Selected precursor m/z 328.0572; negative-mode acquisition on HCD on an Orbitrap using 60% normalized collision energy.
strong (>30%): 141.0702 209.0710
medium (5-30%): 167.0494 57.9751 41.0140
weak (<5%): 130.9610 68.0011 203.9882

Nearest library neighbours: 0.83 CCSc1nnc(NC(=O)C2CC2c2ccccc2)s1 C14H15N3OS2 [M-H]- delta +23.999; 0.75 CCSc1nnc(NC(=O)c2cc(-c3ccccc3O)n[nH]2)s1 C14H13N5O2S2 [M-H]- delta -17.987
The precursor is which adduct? [M-H]-
Possible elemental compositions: C11H15F4N3S2 (+0.4 ppm), C10H11F4N3O5 (+3.0 ppm), C16H15N3OS2 (-3.6 ppm), C15H14ClF2NO3 (+4.4 ppm); 40 CHNOPSFCl formulas within 5 ppm
Formula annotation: C16H15N3OS2
For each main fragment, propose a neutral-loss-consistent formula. 167.0494 C12H7O-; 141.0702 C11H9-
Suggested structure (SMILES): CCSc1nnc(NC(=O)Cc2cccc3ccccc23)s1
